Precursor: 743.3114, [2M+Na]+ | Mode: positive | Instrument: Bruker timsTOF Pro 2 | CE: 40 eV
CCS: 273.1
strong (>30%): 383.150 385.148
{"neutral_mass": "360.1605", "formula": "C20H25ClN2O2"}
